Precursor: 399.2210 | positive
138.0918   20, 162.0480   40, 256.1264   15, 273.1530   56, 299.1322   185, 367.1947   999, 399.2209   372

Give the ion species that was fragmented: [M+H]+
Neutral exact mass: 398.2129
Possible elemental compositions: C19H28F2N4O3 (+1.9 ppm), C15H27FN10S (+3.1 ppm), C25H34S2 (+8.9 ppm), C17H30N6O3S (+9.3 ppm); 71 CHNOPSFCl formulas within 10 ppm
Formula: C19H28F2N4O3
Give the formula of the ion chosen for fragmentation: C19H29F2N4O3+
Top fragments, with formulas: 367.1947 C18H25F2N4O2+, 299.1322 C13H17F2N4O2+, 273.1530 C12H19F2N4O+, 162.0480 C5H6F2N3O+
RDB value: 7
Canonical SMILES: O(C)C1(CC(=O)N2CCC(NC(=O)c3cc(C(F)F)[nH]n3)C(CC)C2)CCC1
MS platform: Bruker timsTOF Pro 2
CE: 20 eV
Collision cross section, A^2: 198.0
